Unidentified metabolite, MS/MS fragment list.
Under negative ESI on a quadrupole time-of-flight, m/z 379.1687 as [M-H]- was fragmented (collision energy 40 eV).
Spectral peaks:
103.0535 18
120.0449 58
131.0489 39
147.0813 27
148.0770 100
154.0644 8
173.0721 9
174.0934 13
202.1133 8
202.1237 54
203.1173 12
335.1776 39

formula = C22H24N2O4
smiles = O=C(CCc1ccc(C(=O)O)cc1)NC1CCN(C(=O)c2ccccc2)CC1
